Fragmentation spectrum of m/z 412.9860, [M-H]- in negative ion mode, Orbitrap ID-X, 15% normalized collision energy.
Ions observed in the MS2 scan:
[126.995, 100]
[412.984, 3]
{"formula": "C16H15ClN2O3S3", "name": "N-[2-(4-chlorophenoxy)ethyl]-2-(methylsulfanyl)-1,3-benzothiazole-6-sulfonamide", "smiles": "CSc1nc2ccc(S(=O)(=O)NCCOc3ccc(Cl)cc3)cc2s1"}
